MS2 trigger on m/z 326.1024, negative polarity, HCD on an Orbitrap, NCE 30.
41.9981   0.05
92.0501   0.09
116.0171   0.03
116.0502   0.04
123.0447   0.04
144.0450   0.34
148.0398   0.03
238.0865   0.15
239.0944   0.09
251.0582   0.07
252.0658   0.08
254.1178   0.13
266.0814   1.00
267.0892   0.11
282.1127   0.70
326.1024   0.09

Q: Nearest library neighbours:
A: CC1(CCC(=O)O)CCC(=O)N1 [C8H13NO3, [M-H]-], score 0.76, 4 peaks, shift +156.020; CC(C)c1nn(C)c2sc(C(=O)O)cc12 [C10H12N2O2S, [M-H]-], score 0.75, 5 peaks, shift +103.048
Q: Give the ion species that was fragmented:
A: [M-H]-
Q: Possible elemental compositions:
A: C8H19Cl2N9O (+2.2 ppm), C18H17NO5 (-3.0 ppm), C8H18ClF4N5O2 (+3.5 ppm), C9H19F2N7S2 (-4.5 ppm), C13H21Cl2F2N3 (+4.9 ppm); 27 CHNOPSFCl formulas within 5 ppm
Q: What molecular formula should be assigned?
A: C18H17NO5
Q: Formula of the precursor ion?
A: C18H16NO5-
Q: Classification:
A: Phenylpropanoids and polyketides > Cinnamic acids and derivatives > Cinnamic acid amides
Q: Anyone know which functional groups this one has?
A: carboxylic acid, amide, methoxy, benzene ring
Q: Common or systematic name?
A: tranilast
Q: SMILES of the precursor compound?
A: COc1ccc(C=CC(=O)Nc2ccccc2C(=O)O)cc1OC
